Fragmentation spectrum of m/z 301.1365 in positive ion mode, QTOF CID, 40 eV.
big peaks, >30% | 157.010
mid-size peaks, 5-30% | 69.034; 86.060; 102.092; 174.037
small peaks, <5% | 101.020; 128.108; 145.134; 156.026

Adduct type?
[M+H]+
Formula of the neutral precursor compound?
C14H18F2N2O3
Which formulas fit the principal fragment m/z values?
174.037 C7H6F2NO2+; 157.010 C7H3F2O2+; 145.134 C7H17N2O+; 128.108 C7H14NO+; 102.092 C5H12NO+; 101.020 C5H3F2+; 86.060 C4H8NO+; 69.034 C4H5O+
Predicted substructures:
amide; phenol; benzene ring; aryl fluoride
Molecular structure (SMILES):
CC(C)NC(=O)CC(C)NC(=O)c1c(O)cc(F)cc1F
